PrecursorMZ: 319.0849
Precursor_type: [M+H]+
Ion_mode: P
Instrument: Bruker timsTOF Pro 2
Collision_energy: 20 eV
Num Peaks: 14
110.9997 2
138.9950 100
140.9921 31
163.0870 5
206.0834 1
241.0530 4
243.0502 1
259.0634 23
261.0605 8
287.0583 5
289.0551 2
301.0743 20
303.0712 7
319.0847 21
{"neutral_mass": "318.0771", "formula": "C16H15ClN2O3", "fragments": "301.0743 C16H14ClN2O2+, 287.0583 C15H12ClN2O2+, 259.0634 C14H12ClN2O+, 163.0870 C9H11N2O+, 138.9950 C7H4ClO+", "groups": "ester; amide; methoxy; aniline nitrogen; benzene ring; aryl chloride", "smiles": "COC(=O)CNc1ccccc1NC(=O)c1ccc(Cl)cc1"}
